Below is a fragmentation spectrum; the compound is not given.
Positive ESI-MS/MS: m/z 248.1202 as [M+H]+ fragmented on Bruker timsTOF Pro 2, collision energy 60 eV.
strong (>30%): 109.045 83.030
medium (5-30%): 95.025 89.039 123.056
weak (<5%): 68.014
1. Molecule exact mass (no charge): 247.1121
2. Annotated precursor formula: C13H15FN3O+
3. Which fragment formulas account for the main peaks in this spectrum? 123.056 C6H7N2O+, 109.045 C7H6F+, 95.025 C4H3N2O+
4. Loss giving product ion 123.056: C7H8FN
5. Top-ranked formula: C13H14FN3O
6. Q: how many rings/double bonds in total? 8
7. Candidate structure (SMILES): CCn1cnc(C(=O)NCc2ccc(F)cc2)c1
8. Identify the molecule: 1-ethyl-N-[(4-fluorophenyl)methyl]-1H-imidazole-4-carboxamide
